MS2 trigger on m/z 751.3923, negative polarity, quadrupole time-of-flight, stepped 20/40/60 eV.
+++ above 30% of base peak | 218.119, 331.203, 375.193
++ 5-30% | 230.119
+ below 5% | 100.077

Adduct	[2M-H]-
Formula	C20H28N2O5
Smiles	COc1ccc(C(NC(=O)C2CCCN(C(=O)C(C)(C)C)C2)C(=O)O)cc1
